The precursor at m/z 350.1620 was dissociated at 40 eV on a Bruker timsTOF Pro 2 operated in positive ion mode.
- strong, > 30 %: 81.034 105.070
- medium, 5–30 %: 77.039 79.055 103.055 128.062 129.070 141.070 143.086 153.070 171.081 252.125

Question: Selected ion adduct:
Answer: [M+H]+
Question: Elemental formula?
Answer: C19H19N5O2
Question: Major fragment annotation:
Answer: 171.081 C12H11O+, 143.086 C11H11+, 141.070 C11H9+, 105.070 C8H9+, 81.034 C5H5O+
Question: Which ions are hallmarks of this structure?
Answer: 77.039 = phenyl
Question: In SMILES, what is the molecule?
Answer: Cn1ncc2c(NCc3cccc(COCc4ccco4)c3)ncnc21
